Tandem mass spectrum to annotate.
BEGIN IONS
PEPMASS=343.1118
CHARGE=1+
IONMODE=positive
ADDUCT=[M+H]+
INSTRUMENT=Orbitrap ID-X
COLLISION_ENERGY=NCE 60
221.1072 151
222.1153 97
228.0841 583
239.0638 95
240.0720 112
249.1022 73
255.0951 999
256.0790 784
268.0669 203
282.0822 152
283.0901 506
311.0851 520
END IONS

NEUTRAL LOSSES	CH4O (methanol) to 311.0851
FORMULA	C18H18N2O3S
SMILES	COC(=O)c1sc2nc3c(c(-c4ccc(C)o4)c2c1N)CCCC3
